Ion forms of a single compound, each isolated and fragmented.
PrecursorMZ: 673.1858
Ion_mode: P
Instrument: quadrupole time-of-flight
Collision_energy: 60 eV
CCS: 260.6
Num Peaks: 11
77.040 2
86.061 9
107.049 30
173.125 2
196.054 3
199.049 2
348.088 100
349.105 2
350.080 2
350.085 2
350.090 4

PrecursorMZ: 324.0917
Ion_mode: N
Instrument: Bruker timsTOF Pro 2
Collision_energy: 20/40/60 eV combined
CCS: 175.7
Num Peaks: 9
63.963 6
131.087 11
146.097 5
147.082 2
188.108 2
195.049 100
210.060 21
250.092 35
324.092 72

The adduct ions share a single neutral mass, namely 325.0983 from 673.1858 as [2M+Na]+; 325.0990 from 324.0917 as [M-H]-.
{"formula": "C15H19NO5S", "fragments": "from the [2M+Na]+ precursor, 348.088 C15H19NNaO5S+; 196.054 C10H12O2S+; 86.061 C4H8NO+", "smiles": "O=C(O)C1(NS(=O)(=O)c2ccc3c(c2)CCCC3)CCOC1"}
